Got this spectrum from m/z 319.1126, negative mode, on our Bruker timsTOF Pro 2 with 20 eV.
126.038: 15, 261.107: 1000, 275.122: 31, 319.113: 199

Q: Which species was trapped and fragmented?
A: [M-H]-
Q: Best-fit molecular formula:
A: C16H20N2O3S
Q: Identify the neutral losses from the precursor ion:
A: CO2 (carbon dioxide) to 275.122
Q: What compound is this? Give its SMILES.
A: CCc1nc(CN(C)Cc2ccc(OCC(=O)O)cc2)cs1
